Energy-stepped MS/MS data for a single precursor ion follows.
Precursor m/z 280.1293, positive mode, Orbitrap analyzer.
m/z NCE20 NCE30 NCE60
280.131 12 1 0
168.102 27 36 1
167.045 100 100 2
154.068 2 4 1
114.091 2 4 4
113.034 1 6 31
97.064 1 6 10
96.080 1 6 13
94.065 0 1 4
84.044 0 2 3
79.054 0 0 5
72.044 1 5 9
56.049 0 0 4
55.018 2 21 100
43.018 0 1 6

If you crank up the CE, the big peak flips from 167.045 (C7H7N2O3+) to 55.018 (C3H3O+).
ADDUCT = [M+H]+
FRAGMENTS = 168.102 C9H14NO2+, 167.045 C7H7N2O3+, 113.034 C4H5N2O2+, 97.064 C6H9O+, 96.080 C6H10N+, 55.018 C3H3O+
FORMULA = C13H17N3O4
SMILES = O=C(CCn1[nH]c(=O)ccc1=O)N1CCC2CC2(O)C1
